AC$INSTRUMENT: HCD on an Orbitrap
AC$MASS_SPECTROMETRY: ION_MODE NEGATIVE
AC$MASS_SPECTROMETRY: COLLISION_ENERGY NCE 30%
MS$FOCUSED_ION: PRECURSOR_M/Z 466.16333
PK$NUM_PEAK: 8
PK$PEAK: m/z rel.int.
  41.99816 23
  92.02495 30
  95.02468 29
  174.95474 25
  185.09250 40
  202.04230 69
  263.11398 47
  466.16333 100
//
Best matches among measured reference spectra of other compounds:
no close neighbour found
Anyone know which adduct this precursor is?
[M-H]-
Which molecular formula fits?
C24H26ClN5O3
Motif-indicating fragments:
41.99816 = cyanate
Which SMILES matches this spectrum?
O=C(CCCCCCNC(=O)c1cnc(N(c2ccccc2)c2ccccc2Cl)nc1)NO
So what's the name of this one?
Citarinostat
